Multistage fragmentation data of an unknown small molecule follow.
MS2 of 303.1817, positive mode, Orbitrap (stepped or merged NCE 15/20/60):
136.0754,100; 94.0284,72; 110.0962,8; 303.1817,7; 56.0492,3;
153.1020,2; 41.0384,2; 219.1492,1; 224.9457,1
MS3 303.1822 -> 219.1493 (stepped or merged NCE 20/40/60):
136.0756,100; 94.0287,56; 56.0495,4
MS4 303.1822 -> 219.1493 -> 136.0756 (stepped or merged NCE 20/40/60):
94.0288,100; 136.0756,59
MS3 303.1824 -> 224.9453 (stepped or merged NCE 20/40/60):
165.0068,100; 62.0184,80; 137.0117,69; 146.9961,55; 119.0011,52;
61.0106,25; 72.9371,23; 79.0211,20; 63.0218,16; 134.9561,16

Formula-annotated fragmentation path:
C16H23N4O2+ -(C3H4N2O)-> C13H19N2O+ -(C5H9N)-> C8H10NO+
How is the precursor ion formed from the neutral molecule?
[M+H]+
Which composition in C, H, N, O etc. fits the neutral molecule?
C16H22N4O2
Annotation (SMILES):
Cc1nc(C2(NC(=O)c3cccn3C(C)C)CCCC2)no1
